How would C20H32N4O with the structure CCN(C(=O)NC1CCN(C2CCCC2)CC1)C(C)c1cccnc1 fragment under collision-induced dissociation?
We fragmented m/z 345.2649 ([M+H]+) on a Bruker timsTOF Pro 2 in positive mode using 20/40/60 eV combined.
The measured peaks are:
m/z          Height       annotation
--------------------------------------
345.2650     100          C20H33N4O+
195.1498     42           C11H19N2O+
106.0657     41           C7H8N+
152.1445     8            C10H18N+
84.0811      6            C5H10N+
127.0872     6            C6H11N2O+
78.0348      4            C5H4N+
77.0394      2            C6H5+
